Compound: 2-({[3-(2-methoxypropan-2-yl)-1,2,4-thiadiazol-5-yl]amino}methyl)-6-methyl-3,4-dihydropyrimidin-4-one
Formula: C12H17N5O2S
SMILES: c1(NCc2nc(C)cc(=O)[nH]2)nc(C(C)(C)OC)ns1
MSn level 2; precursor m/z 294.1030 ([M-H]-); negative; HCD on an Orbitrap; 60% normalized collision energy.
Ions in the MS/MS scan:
109.0398 (100), 163.0613 (67), 41.9979 (20), 120.0558 (8), 79.0168 (4), 136.0506 (3)
